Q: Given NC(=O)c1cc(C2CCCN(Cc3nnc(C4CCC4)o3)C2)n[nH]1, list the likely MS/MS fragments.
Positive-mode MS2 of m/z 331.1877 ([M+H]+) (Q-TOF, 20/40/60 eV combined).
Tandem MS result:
190.098 (1.000),
207.125 (0.883),
331.188 (0.130),
147.056 (0.085),
135.093 (0.074),
91.055 (0.058),
134.097 (0.052),
106.066 (0.022)
Collision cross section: 185.9
